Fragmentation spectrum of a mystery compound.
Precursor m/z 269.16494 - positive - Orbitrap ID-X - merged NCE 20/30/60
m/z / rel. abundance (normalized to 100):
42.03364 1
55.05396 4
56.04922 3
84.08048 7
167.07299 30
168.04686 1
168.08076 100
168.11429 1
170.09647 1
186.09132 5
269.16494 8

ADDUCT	[M+H]+
FORMULA	C17H20N2O
SMILES	c1ccc(C(OC2CCNCC2)c2ccccn2)cc1
